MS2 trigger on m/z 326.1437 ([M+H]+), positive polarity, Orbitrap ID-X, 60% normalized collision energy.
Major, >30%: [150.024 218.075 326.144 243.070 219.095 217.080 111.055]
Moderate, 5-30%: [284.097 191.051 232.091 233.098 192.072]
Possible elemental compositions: C17H19N5S (+0.9 ppm), C8H19F4N5O4 (-2.7 ppm), C16H24ClN3S (-4.7 ppm); 17 CHNOPSFCl formulas within 5 ppm
Which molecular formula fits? C17H19N5S
Which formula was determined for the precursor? C17H20N5S+
Which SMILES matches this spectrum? Cc1nc(NCc2cnccn2)c2c3c(sc2n1)CC(C)CC3
